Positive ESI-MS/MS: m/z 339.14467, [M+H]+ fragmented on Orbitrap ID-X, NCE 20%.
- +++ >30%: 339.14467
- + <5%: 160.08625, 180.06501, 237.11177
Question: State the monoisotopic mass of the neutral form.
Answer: 338.1379
Question: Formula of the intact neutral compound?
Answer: C18H18N4O3
Question: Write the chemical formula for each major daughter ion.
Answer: 160.08625 C9H10N3+
Question: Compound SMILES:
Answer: COc1cc(NC(=O)c2ccc3nc(C4CC4)cn3n2)cc(OC)c1
